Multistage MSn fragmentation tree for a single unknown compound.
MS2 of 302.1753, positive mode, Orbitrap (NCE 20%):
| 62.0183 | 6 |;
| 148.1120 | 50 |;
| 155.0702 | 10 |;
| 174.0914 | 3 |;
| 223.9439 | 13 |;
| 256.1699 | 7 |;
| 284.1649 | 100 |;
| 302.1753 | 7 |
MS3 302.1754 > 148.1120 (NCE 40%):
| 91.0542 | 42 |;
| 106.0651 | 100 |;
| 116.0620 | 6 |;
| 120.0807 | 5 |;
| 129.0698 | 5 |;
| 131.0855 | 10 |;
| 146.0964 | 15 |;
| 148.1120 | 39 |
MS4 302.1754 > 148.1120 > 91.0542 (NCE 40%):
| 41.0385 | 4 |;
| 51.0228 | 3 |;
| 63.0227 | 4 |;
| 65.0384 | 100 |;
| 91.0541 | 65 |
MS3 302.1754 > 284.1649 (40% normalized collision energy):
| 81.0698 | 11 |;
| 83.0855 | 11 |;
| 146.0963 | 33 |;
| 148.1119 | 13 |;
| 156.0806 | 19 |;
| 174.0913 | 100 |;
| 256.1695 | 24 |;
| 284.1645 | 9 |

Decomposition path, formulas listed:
C18H24NO3+ -(C8H10O3)-> C10H14N+ -(C3H7N)-> C7H7+
C18H24NO3+ -(H2O)-> C18H22NO2+
What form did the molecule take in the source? [M+H]+. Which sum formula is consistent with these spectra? C18H23NO3. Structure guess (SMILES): O=C(O)C1CCCCC1C(=O)Nc1cccc2c1CCCC2.
